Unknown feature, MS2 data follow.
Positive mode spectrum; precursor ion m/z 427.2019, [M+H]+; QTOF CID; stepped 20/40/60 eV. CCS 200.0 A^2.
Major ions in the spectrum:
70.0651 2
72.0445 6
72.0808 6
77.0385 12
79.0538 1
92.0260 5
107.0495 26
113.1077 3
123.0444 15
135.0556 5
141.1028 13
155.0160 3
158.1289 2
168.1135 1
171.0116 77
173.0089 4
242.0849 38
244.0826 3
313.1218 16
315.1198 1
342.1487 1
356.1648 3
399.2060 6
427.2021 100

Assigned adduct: [M+H]+. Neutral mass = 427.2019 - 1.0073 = 426.1946 Da.
Searched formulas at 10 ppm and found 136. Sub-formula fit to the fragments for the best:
C16H31FN4O6S -0.5 ppm, 87%
C12H30N10O3S2 +0.6 ppm, 88%
C17H24F2N8O3 +1.6 ppm, 90%
C19H30N4O5S +2.2 ppm, 96%
Formula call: C19H30N4O5S | +2.2 ppm | RDBE 7
Reading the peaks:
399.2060 C18H31N4O4S+, loss of carbon monoxide (CO)
313.1218 C14H21N2O4S+, loss of C5H10N2O
242.0849 C11H16NO3S+, loss of C8H15N3O2
171.0116 C7H7O3S+, loss of C12H24N4O2
141.1028 C7H13N2O+, loss of C12H18N2O4S
107.0495 C7H7O+, loss of C12H24N4O4S
77.0385 C6H5+, loss of C13H26N4O5S; phenyl
Cleaved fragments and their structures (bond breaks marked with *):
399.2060 *CN(CCNC(=O)C(NS(=O)(=O)c1ccc(OC)cc1)C(C)C)CCN(*)C
313.1218 *CCNC(=O)C(NS(=O)(=O)c1ccc(OC)cc1)C(C)C
242.0849 *C(NS(=O)(=O)c1ccc(OC)cc1)C(C)C
171.0116 *S(=O)(=O)c1ccc(OC)cc1
Record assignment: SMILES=C(CNC(=O)C(NS(=O)(=O)c1ccc(OC)cc1)C(C)C)N1CCN(C)C(=O)C1; formula=C19H30N4O5S
